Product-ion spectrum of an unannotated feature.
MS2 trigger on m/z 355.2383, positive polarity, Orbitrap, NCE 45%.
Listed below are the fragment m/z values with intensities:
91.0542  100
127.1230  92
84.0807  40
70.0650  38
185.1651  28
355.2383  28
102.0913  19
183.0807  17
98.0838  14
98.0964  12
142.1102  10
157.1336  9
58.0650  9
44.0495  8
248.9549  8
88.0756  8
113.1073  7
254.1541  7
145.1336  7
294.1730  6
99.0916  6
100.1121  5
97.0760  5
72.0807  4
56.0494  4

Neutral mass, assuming [M+H]+: 355.2383 - 1.0073 = 354.2310 Da.
Of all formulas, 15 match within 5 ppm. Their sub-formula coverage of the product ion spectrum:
C13H32FN6O2P +0.5 ppm, 77%
C22H30N2O2 +0.8 ppm, 98%
C19H31FN2O3 -2.4 ppm, 92%
C17H31ClN6 +3.2 ppm, 81%
Scoring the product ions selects C22H30N2O2 (mass error +0.8 ppm, RDBE 9).
Fragment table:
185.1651 C10H21N2O+, loss of C12H10O
127.1230 C7H15N2+, loss of C15H16O2
91.0542 C7H7+, loss of C15H24N2O2
84.0807 C5H10N+, loss of C17H21NO2
70.0650 C4H8N+, loss of C18H23NO2
Our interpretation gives 3-{4-[3-([1,1'-biphenyl]-2-yloxy)propyl]-1-piperazinyl}-1-propanol (C22H30N2O2): OCCCN1CCN(CCCOc2ccccc2-c2ccccc2)CC1
